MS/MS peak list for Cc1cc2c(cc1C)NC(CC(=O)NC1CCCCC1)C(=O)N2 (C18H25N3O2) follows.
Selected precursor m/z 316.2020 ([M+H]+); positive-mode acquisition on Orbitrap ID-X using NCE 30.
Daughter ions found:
mz = 175.086; rel_int = 1.000; ion = C10H11N2O+
mz = 142.122; rel_int = 0.435; ion = C8H16NO+
mz = 60.044; rel_int = 0.142; ion = C2H6NO+
mz = 100.112; rel_int = 0.119; ion = C6H14N+
mz = 147.091; rel_int = 0.069; ion = C9H11N2+
mz = 250.155; rel_int = 0.028
mz = 83.085; rel_int = 0.022; ion = C6H11+
